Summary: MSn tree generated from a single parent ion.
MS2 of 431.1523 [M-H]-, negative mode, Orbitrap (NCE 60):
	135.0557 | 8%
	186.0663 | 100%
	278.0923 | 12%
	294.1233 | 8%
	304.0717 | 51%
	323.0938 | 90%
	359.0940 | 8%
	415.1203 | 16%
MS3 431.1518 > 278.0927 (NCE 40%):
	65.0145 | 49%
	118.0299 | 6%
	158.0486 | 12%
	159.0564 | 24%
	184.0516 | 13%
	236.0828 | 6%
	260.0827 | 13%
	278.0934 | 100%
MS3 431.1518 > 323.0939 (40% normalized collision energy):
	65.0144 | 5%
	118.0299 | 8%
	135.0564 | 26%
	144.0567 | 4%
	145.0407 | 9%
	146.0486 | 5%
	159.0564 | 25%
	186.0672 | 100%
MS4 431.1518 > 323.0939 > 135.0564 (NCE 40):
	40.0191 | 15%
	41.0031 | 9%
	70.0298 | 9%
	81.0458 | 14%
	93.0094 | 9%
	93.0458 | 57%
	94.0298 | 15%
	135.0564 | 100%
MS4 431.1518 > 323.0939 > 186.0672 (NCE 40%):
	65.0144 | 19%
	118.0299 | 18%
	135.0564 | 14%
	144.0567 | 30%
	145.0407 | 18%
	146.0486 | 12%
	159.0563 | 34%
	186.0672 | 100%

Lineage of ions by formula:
C24H20FN4O3- -(C8H8FNO)-> C16H12N3O2-
C24H20FN4O3- -(C4H9FO2)-> C20H11N4O- -(C10H3N)-> C10H8N3O-
1. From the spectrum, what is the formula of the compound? C24H21FN4O3
2. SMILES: C12=C(C(=O)CCC1)C(c1ccc(OC)cc1)n1ncc(C(=O)Nc3ccc(F)cc3)c1N2
3. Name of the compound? N-(4-FLUOROPHENYL)-9-(4-METHOXYPHENYL)-8-OXO-4H,5H,6H,7H,8H,9H-PYRAZOLO[3,2-B]QUINAZOLINE-3-CARBOXAMIDE
